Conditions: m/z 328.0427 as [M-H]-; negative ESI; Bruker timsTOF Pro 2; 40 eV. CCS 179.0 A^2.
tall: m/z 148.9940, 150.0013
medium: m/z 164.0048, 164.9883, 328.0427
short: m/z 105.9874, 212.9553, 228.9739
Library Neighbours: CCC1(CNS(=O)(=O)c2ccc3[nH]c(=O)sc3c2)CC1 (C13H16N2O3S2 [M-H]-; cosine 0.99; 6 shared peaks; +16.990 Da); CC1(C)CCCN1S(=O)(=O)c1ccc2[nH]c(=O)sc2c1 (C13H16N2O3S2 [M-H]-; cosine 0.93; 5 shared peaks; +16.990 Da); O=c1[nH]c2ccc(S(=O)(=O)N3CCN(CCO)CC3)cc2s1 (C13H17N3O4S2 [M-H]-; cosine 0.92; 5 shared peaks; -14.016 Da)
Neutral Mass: 329.0504
Candidate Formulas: C12H15N3O4S2 (-1.3 ppm), C13H8FN7OS (+1.4 ppm), C12H12F5NO2S (-2.8 ppm); 85 CHNOPSFCl formulas within 10 ppm
Formula: C12H15N3O4S2
Smiles: CCNC(=O)C(C)NS(=O)(=O)c1ccc2[nH]c(=O)sc2c1
Name: N-ethyl-2-(2-oxo-2,3-dihydro-1,3-benzothiazole-6-sulfonamido)propanamide
